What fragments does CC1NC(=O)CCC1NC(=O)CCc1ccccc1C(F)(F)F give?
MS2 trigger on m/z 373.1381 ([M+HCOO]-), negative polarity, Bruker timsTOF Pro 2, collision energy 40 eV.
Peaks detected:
strong (>30%): 110.061 [C6H8NO-] 133.046 [C9H6F-] 155.038 287.120 [C16H16FN2O2-] 307.125 [C16H17F2N2O2-]
medium (5-30%): 157.054 [C10H7NO-] 158.061 [C10H8NO-] 267.113 [C16H15N2O2-]
